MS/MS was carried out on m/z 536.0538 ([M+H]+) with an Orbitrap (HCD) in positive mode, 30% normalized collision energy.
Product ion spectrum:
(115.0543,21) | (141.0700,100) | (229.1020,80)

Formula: C27H22BrNO4S
Fragments: 141.0700 C11H9+, 115.0543 C9H7+
Class: Cinnamic acids and derivatives
Smiles: COc1ccc(Br)cc1S(=O)(=O)NC(=O)C=Cc1ccccc1Cc1ccc2ccccc2c1
